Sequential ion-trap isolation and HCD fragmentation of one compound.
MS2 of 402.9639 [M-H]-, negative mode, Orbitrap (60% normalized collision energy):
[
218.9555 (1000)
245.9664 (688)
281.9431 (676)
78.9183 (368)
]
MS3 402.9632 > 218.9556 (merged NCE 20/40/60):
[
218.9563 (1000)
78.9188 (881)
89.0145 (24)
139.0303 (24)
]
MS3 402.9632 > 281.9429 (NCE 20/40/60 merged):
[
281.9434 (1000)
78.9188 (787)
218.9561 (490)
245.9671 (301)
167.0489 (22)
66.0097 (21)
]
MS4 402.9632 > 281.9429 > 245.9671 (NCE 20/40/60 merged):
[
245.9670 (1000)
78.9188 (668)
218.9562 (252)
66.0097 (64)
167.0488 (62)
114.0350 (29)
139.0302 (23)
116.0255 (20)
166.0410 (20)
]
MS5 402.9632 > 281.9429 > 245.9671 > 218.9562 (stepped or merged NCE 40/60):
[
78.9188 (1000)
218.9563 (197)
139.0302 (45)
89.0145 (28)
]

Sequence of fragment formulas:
C13H13BrClN4O2S- -(C3H7NO2S)-> C10H6BrClN3- -(ClH)-> C10H5BrN3- -(CHN)-> C9H4BrN2-
Empirical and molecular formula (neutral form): C13H14BrClN4O2S. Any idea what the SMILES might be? c1(-c2ccc(Br)cc2)c(Cl)ncnc1NS(=O)(=O)NCCC.
